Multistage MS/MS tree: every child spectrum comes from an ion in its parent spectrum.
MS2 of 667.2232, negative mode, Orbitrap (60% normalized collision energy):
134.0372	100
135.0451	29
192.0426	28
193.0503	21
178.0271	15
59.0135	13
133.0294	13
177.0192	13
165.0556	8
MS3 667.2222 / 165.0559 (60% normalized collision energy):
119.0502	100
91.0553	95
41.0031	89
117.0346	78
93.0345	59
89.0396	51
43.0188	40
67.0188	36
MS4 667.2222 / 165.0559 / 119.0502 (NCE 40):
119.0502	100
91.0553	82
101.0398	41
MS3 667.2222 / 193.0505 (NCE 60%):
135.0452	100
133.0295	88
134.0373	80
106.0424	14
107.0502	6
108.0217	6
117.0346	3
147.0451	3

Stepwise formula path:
C31H39O16-, minus C22H30O13 gives C9H9O3-, minus CH2O2 gives C8H7O-
C31H39O16-, minus C21H30O12 gives C10H9O4-
Adduct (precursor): [M-H]-
Give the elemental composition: C31H40O16
Classification: Prenol lipids / Terpene glycosides
Compound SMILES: COc1ccc(C=CC(=O)OC2C(C)OC(OC3C=C(CO)C4C(OC5OC(CO)C(O)C(O)C5O)OC=CC34)C(O)C2O)cc1O
Which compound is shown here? Scropheanoside I
